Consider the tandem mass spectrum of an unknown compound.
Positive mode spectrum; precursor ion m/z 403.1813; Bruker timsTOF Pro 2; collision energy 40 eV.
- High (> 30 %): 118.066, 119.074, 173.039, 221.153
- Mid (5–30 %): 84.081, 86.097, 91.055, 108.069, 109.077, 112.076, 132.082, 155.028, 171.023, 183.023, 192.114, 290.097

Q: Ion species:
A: [M+H]+
Q: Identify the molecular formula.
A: C20H26N4O3S
Q: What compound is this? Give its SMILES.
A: CCN(C(=O)Cn1nc(C)c(S(=O)(=O)N2CCc3ccccc32)c1C)C1CC1
